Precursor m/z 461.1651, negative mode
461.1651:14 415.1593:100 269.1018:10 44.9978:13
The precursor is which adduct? [M+HCOO]-
Formula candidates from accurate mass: C20H29FO6S (0.0 ppm), C19H28O10 (-3.2 ppm), C25H25N2O2P (+3.7 ppm), C16H28F3N2O5P (-4.6 ppm); 78 CHNOPSFCl formulas within 5 ppm
Molecular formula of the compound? C19H28O10
Compound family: Organooxygen compounds / Carbohydrates and carbohydrate conjugates
What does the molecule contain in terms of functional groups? alcohol, glycoside, benzene ring
Give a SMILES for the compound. O(CC1OC(OCc2ccccc2)C(O)C(O)C1O)C1OC(C)C(O)C(O)C1O
Q: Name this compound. hydrangeifolin I
Instrument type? Orbitrap ID-X
Which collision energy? 15% (normalized)
